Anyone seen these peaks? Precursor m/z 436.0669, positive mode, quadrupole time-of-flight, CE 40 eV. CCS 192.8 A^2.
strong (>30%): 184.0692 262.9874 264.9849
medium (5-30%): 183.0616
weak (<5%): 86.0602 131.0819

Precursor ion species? [M+H]+. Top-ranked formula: C19H19BrFN3O3. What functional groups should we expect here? amide, urea, benzene ring, morpholine, aryl fluoride, aryl bromide. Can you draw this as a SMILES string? c1(C(NC(=O)N2CCOC(C(N)=O)C2)c2ccc(Br)cc2F)ccccc1.
